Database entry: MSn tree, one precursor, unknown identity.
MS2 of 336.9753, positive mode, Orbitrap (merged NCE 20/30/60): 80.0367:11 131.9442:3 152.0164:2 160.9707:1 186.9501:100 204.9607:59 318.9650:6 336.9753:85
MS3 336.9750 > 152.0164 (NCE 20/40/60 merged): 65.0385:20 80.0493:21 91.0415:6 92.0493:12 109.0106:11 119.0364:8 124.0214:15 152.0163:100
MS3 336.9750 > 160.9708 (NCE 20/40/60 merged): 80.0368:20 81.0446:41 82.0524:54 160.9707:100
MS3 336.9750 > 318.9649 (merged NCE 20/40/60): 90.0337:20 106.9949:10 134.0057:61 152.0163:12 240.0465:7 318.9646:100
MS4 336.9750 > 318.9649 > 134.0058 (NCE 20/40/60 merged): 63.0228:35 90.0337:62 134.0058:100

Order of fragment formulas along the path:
C12H10BrN4OS+ -(C8H4N2OS)-> C4H6BrN2+
C12H10BrN4OS+ -(H2O)-> C12H8BrN4S+ -(C5H4BrN3)-> C7H4NS+
Which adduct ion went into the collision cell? [M+H]+. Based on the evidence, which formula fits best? C12H9BrN4OS. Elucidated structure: Cn1cc(Br)c(C(=O)Nc2nc3ccccc3s2)n1.
